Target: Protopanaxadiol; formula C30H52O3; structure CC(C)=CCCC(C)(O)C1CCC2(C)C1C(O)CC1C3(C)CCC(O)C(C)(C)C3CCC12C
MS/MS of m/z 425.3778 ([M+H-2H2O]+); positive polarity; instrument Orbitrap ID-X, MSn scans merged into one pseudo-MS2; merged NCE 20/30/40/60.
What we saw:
+++ [30-100%]	81.0698 [C6H9+],95.0854 [C7H11+],109.1011 [C8H13+],121.1012 [C9H13+],123.1167 [C9H15+],133.1009 [C10H13+],135.1167 [C10H15+],147.1168 [C11H15+],149.1330 [C11H17+],189.1639 [C14H21+],217.1958 [C16H25+]
